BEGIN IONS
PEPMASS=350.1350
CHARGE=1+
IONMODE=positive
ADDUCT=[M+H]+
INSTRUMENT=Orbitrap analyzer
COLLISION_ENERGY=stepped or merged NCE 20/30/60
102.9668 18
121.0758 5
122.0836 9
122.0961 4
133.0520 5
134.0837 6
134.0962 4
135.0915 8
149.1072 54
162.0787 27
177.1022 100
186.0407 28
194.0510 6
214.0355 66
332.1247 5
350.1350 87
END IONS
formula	C17H23N3OS2
smiles	CN(C)c1ccc(NC(=O)CSc2nc(C(C)(C)C)cs2)cc1
